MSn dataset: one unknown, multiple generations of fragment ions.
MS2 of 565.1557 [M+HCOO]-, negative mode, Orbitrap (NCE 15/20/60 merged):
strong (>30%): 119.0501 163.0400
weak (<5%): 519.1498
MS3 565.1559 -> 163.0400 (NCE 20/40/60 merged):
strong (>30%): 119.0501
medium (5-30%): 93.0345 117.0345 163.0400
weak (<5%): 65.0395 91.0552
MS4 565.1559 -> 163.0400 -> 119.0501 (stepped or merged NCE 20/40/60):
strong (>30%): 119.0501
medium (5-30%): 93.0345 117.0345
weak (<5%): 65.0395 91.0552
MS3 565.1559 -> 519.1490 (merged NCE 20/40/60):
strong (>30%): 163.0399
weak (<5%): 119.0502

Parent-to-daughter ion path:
C26H29O14- -(C17H22O11)-> C9H7O3- -(CO2)-> C8H7O-
C26H29O14- -(CH2O2)-> C25H27O12-
formula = C25H28O12
smiles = COc1cc(C(=O)OCC2OC(Oc3ccccc3C=CC(=O)O)C(O)C(O)C2O)cc(OC)c1OC
